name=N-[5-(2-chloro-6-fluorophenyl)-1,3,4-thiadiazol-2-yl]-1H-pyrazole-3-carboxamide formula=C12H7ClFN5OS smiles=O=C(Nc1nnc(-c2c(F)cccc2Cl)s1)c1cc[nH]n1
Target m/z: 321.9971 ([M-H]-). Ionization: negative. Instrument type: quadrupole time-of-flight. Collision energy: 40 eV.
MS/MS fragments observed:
# mass/charge | abundance
67.0293 | 0.08
135.0310 | 1.00
166.9607 | 0.02
176.0009 | 0.03
182.9787 | 0.03
227.9796 | 0.11
